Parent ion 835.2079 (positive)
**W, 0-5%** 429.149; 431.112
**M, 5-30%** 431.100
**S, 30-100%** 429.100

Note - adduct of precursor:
[2M+Na]+
What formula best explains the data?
C21H18N4O3S
Instrument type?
Bruker timsTOF Pro 2
CE:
20/40/60 eV combined
